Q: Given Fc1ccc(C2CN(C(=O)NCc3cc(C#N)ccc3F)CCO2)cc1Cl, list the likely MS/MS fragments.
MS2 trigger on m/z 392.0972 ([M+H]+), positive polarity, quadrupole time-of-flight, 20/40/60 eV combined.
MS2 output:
216.060=999 392.099=174 198.049=123 148.056=112 134.043=106 171.026=98 143.007=89 172.033=84 137.064=76 163.080=64 146.053=59 157.022=56 135.051=48 136.057=42 162.072=36 241.054=32
CCS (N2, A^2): 189.8
